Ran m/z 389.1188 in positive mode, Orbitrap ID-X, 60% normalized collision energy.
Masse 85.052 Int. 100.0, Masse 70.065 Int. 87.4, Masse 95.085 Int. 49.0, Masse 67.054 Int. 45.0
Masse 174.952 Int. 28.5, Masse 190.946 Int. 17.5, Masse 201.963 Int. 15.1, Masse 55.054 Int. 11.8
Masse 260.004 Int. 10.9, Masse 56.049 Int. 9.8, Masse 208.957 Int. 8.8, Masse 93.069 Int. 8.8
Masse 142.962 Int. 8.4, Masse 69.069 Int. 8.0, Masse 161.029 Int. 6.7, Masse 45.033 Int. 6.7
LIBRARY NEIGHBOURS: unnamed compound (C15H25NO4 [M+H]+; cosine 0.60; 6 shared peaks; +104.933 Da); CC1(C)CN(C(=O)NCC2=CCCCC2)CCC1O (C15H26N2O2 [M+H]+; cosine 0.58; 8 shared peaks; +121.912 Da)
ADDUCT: [M+H]+
NEUTRAL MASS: 388.1127
CANDIDATE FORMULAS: C12H23ClF5N2O2P (+2.4 ppm), C10H20F4N2O9 (+2.7 ppm), C19H27Cl2O2P (-2.7 ppm), C16H24N2O5S2 (-2.9 ppm); 81 CHNOPSFCl formulas within 5 ppm
FORMULA: C16H24N2O5S2
FRAGMENTS: 95.085 C7H11+; 85.052 C4H7NO+; 70.065 C4H8N+
GROUPS: amide, alcohol, sulfonamide, morpholine, pyrrolidine, thiophene
SMILES: CC(O)CC1CCCN1C(=O)c1sccc1S(=O)(=O)N1CCOCC1
